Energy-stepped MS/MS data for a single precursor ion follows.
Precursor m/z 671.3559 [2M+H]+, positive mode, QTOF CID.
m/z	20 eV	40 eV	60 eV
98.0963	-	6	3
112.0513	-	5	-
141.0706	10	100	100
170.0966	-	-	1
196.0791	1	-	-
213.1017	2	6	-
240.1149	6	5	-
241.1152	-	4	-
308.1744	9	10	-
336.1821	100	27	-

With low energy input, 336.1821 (C19H22N5O+) is the prominent product ion; with high energy input, 141.0706 (C11H9+) is.
formula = C19H21N5O
smiles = C1CCC(N(Cc2cccc3ccccc23)C(=O)Cn2cnnn2)C1
